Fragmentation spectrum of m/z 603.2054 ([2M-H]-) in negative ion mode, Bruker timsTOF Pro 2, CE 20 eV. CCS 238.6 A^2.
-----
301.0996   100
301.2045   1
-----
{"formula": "C16H15FN2O3"}
